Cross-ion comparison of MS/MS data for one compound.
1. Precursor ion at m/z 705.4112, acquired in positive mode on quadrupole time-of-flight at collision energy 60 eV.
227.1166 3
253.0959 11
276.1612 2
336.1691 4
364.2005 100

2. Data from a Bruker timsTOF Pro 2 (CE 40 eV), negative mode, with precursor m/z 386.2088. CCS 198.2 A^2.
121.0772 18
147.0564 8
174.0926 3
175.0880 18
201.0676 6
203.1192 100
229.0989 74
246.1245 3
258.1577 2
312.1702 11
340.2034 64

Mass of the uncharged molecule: 341.2110 from 705.4112 as [2M+Na]+, 341.2106 from 386.2088 as [M+HCOO]-.
Determine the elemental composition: C20H27N3O2
Annotated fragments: from the [2M+Na]+ precursor, 364.2005 C20H27N3NaO2+; 336.1691 C18H23N3NaO2+; 253.0959 C13H14N2NaO2+; 227.1166 C12H16N2NaO+
Identify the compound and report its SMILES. O=C(NCc1cccc(NC(=O)C2CCC2)c1)NCC1CC=CCC1
Record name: N-{3-[({[(cyclohex-3-en-1-yl)methyl]carbamoyl}amino)methyl]phenyl}cyclobutanecarboxamide
